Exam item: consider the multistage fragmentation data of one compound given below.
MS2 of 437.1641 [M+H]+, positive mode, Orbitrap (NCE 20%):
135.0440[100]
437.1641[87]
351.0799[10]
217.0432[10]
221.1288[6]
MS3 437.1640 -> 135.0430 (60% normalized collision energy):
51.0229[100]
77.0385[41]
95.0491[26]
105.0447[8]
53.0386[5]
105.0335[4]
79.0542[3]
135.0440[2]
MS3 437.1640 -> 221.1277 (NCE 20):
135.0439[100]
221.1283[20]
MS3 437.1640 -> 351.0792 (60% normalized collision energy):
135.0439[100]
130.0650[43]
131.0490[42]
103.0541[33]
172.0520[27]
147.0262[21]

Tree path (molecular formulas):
C23H25N4O3S+ -(C11H8N2OS)-> C12H17N2O2+
Q: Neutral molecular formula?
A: C23H24N4O3S
Q: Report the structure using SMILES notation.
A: O=C(Cc1csc(Nc2ccccc2)n1)N1CCN(Cc2ccc3c(c2)OCO3)CC1
